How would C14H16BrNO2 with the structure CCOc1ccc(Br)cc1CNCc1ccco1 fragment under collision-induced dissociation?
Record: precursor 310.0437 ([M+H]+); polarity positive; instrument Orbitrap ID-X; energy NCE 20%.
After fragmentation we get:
```text
81.0331=90
109.0644=3
134.0722=16
184.9594=3
184.9957=2
212.9908=100
293.0173=5
310.0408=4
```
